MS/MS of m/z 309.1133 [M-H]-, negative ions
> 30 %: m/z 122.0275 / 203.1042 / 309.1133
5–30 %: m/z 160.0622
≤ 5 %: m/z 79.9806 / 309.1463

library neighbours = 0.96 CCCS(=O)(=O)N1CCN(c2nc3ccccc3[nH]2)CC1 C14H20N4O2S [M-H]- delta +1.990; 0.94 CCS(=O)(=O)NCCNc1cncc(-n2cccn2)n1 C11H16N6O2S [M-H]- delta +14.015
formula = C12H18N6O2S
fragments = 203.1042 C9H11N6-, 160.0622 C7H6N5-, 122.0275 C3H8NO2S-
smiles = CCCS(=O)(=O)NCCNc1ccc(-n2cccn2)nn1
name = N-(2-((6-(1H-pyrazol-1-yl)pyridazin-3-yl)amino)ethyl)propane-1-sulfonamide
instrument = Orbitrap ID-X
collision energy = NCE 20%
